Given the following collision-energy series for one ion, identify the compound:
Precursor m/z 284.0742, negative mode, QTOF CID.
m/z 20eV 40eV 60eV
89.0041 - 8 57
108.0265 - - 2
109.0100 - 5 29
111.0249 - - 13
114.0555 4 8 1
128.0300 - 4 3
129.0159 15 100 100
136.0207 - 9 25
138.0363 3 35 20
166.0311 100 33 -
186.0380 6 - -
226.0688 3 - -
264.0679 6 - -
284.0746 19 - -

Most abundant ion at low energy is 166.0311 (C8H5FNO2-); at high energy it is 129.0159 (C6H3F2O-).
{"adduct": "[M-H]-", "fragments": "166.0311 C8H5FNO2-, 138.0363 C7H5FNO-, 136.0207 C7H3FNO-, 129.0159 C6H3F2O-, 111.0249 C6H4FO-, 109.0100 C6H2FO-", "formula": "C13H13F2NO4", "smiles": "O=C(COc1ccc(F)cc1F)NC1CC(C(=O)O)C1", "name": "(1s,3s)-3-[2-(2,4-difluorophenoxy)acetamido]cyclobutane-1-carboxylic acid"}
